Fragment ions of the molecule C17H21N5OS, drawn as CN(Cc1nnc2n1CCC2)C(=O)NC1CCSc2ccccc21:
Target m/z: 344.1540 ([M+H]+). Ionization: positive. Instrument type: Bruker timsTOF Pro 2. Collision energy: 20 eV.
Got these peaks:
strong (>30%): 153.1140
medium (5-30%): 110.0715 149.0422 196.1197 344.1542
Ion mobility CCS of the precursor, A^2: 184.5
